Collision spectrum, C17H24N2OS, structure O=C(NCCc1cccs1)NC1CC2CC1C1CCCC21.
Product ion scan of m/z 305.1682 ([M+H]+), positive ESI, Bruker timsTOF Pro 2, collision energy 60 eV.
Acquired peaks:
# m/z (Th);norm. int.;ion
65.039;40;C5H5+
67.055;203;C5H7+
77.039;388;C6H5+
79.054;127;C6H7+
81.070;90;C6H9+
85.011;30;C4H5S+
91.054;137;C7H7+
93.070;157;C7H9+
99.026;31;C5H7S+
105.071;30;C8H9+
107.086;59;C8H11+
111.027;1000;C6H7S+
135.118;24;C10H15+
